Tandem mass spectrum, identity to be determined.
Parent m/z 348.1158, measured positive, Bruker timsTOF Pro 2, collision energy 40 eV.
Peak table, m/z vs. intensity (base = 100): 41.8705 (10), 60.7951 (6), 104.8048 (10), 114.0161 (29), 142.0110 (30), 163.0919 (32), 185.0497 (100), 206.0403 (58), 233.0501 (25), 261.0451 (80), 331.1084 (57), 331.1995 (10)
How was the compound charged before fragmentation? [M+H]+
How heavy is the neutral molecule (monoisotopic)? 347.1081
Formula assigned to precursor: C17H16F2N3O3+
Q: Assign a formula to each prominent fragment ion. 185.0497 C11H6FN2+, 142.0110 C6H2F2NO+, 114.0161 C5H2F2N+
Can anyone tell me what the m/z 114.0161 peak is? C5H2F2N+
Precursor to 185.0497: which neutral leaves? C6H10FNO3
Suggest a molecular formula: C17H15F2N3O3
Calculate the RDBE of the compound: 11
Which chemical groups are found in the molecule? amide, benzene ring, pyridine, morpholine, aryl fluoride
What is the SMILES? n1cc(F)cc(F)c1C(=O)Nc1cccc(C(=O)N2CCOCC2)c1
